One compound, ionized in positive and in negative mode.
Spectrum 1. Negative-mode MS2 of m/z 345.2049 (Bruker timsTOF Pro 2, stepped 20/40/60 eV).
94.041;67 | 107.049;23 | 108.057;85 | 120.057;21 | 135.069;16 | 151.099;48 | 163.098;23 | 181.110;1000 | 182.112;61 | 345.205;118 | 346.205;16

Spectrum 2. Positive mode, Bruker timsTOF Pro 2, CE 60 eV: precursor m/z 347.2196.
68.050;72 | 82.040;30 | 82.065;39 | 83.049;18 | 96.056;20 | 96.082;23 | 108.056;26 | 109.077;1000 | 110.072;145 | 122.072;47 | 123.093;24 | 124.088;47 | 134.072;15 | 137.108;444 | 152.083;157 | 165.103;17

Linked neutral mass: 346.2122 from 345.2049 as [M-H]-; 346.2123 from 347.2196 as [M+H]+
What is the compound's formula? C17H26N6O2. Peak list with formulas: from the [M-H]- precursor, 181.110 C8H13N4O-; 151.099 C7H11N4-; 108.057 C5H6N3-; 94.041 C4H4N3-. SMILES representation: CCn1nc(C)c(CC(=O)N(C)CC2OCCC2c2ncn[nH]2)c1C.
